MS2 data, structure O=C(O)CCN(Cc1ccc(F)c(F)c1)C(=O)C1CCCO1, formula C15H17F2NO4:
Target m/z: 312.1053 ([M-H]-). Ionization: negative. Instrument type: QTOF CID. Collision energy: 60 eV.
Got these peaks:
113.021 = 100 [C6H3F2-], 93.016 = 39
73.009 = 20, 140.031 = 5 [C7H4F2N-]
Collision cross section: 173.7
